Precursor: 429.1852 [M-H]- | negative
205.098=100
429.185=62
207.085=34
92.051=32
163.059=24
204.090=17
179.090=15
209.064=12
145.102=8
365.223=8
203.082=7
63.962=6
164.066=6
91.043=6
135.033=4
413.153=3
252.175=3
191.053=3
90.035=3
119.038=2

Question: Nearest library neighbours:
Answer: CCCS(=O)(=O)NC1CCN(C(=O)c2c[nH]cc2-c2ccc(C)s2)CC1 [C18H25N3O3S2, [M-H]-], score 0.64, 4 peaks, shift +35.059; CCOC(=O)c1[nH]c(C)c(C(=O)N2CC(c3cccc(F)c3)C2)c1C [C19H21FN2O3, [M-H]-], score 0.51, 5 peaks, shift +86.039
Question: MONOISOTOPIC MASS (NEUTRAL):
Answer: 430.1926
Question: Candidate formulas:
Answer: C23H30N2O4S (-0.4 ppm), C20H34ClF3O2S (+1.1 ppm), C12H26F3N10O2P (-1.2 ppm), C23H36ClFS2 (-1.4 ppm), C19H37F2O2PS2 (-3.7 ppm); 77 CHNOPSFCl formulas within 5 ppm
Question: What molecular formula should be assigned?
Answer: C23H30N2O4S
Question: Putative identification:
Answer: 5-tert-butyl-2,3-dimethyl-N-[4-(4-morpholinylcarbonyl)phenyl]benzenesulfonamide
Question: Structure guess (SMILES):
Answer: O=C(c1ccc(NS(=O)(=O)c2cc(C(C)(C)C)cc(C)c2C)cc1)N1CCOCC1
Question: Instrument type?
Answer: Orbitrap ID-X, MSn scans merged into one pseudo-MS2
Question: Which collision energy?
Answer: stepped or merged NCE 20/40/60/75
